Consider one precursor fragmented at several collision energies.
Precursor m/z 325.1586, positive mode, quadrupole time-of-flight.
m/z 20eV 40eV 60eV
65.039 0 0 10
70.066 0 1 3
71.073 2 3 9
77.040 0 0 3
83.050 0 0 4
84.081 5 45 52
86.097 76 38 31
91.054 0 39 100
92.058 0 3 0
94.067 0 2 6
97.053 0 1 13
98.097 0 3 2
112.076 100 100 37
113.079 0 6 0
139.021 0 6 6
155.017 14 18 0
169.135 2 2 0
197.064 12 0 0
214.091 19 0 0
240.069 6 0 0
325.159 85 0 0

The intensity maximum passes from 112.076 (C6H10NO+) at low energy to 91.054 (C7H7+) at high energy.
Adduct	[M+H]+
Fragments	214.091 C10H16NO2S+; 197.064 C10H13O2S+; 155.017 C7H7O2S+; 112.076 C6H10NO+; 97.053 C5H7NO+; 91.054 C7H7+; 86.097 C5H12N+; 84.081 C5H10N+
Formula	C16H24N2O3S
Smiles	C=C(C)CN(C)C(=O)NC(C)CS(=O)(=O)c1ccc(C)cc1
Name	3-methyl-1-[1-(4-methylbenzenesulfonyl)propan-2-yl]-3-(2-methylprop-2-en-1-yl)urea
